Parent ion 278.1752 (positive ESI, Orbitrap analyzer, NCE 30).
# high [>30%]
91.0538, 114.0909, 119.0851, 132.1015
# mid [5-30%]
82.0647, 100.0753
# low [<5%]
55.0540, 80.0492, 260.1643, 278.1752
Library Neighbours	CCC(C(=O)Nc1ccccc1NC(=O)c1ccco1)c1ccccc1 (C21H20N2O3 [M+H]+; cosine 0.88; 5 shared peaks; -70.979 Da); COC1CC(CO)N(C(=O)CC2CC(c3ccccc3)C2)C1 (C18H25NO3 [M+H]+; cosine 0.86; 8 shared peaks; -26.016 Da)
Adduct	[M+H]+
Candidate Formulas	C16H23NO3 (+0.5 ppm), C9H23N7OS (-2.0 ppm), C11H24ClN5O (+3.6 ppm), C13H24FNO4 (-3.7 ppm), C10H24N5O2P (+4.2 ppm); 6 CHNOPSFCl formulas within 5 ppm
Formula	C16H23NO3
Fragments	132.1015 C6H14NO2+; 119.0851 C9H11+; 91.0538 C7H7+
Smiles	CCC(C(=O)N1CC(OC)CC1CO)c1ccccc1
